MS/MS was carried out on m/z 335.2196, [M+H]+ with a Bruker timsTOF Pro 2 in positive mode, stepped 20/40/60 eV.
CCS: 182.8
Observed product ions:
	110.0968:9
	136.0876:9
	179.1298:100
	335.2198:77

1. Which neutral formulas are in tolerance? C18H29F3O2 (+1.1 ppm), C16H26N6O2 (+1.8 ppm), C16H34N2OS2 (+3.2 ppm); 23 CHNOPSFCl formulas within 10 ppm
2. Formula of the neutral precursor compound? C16H26N6O2
3. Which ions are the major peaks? 179.1298 C9H15N4+, 136.0876 C7H10N3+, 110.0968 C7H12N+
4. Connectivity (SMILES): N(C(=O)CN1CCCC(Cn2cncn2)C1)C1CCCCNC1=O
